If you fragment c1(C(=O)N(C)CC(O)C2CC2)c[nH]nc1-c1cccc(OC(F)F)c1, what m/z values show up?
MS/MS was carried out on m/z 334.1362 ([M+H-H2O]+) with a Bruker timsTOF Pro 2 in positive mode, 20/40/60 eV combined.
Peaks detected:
strong (>30%): 149.0766 187.0510 237.0468
medium (5-30%): 105.0097
